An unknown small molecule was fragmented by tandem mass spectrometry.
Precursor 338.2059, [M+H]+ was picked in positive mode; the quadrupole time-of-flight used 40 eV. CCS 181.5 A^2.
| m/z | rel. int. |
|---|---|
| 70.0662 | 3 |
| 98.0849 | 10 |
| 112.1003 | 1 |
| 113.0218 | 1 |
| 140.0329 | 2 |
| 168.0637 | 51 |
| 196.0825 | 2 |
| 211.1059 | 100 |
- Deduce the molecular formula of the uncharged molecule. C15H26F3N3O2
- Molecular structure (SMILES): CC1CCCCN1C(=O)CN1CCN(CC(O)C(F)(F)F)CC1
